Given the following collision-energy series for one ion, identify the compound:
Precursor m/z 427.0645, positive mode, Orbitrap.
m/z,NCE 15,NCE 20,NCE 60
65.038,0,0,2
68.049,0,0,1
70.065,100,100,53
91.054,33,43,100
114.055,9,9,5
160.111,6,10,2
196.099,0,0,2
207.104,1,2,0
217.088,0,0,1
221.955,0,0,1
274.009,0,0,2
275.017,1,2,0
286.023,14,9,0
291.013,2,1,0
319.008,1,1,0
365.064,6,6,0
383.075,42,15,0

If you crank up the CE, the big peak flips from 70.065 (C4H8N+) to 91.054 (C7H7+).
- which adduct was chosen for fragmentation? [M+H]+
- Which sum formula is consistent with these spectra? C21H19BrN2O3
- Elucidated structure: O=C(c1c[nH]c2ccc(Br)cc12)C1CCCN1C(=O)OCc1ccccc1
